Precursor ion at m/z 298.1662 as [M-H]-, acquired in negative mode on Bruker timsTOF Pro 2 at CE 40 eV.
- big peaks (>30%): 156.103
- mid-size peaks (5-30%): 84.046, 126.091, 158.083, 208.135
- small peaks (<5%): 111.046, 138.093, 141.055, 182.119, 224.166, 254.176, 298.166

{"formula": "C15H25NO5", "name": "2-{4-[2-(propan-2-yl)oxolane-3-amido]oxan-4-yl}acetic acid", "smiles": "CC(C)C1OCCC1C(=O)NC1(CC(=O)O)CCOCC1"}
